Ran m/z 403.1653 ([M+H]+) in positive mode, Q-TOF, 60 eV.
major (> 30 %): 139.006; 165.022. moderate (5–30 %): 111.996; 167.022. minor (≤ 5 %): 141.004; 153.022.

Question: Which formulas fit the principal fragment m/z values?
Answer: 165.022 C8H6ClN2+
Question: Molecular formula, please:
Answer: C19H23ClN6O2
Question: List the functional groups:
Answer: amide; methoxy; tertiary amine; pyridine; piperidine; imidazole; pyrazole
Question: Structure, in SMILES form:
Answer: c1c(CN2CCCC(c3n[nH]cc3NC(=O)COC)C2)nc2ccc(Cl)cn12
Question: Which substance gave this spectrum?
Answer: N-{3-[1-({6-chloroimidazo[1,2-a]pyridin-2-yl}methyl)piperidin-3-yl]-1H-pyrazol-4-yl}-2-methoxyacetamide
